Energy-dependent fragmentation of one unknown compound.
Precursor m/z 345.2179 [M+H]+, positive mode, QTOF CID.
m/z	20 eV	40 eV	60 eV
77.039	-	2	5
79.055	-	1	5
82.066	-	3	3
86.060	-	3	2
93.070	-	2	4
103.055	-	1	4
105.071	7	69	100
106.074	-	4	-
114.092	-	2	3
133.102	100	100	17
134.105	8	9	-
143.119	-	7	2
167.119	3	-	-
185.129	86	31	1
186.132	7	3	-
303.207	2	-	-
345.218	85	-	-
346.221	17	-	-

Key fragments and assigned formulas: 185.129 C9H17N2O2+; 133.102 C10H13+
What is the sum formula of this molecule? C20H28N2O3
Tentative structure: CC(=O)N1CCOC2CCN(C(=O)C(C)(C)c3ccccc3C)CC21
